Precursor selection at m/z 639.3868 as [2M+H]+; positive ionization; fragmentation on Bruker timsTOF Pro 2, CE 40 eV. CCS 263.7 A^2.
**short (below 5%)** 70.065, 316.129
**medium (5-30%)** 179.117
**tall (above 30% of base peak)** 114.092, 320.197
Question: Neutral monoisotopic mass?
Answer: 319.1896
Question: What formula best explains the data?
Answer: C17H25N3O3
Question: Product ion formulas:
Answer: 320.197 C17H26N3O3+, 179.117 C10H15N2O+, 114.092 C6H12NO+
Question: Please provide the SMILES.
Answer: CC(C)C(=O)Nc1ccc(NC(=O)CNCC2CCCO2)cc1
